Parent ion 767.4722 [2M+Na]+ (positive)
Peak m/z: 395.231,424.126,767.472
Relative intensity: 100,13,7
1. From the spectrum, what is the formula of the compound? C22H32N2O3
2. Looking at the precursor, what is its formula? C44H64N4NaO6+
3. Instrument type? Bruker timsTOF Pro 2
4. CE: stepped 20/40/60 eV
5. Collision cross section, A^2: 282.1
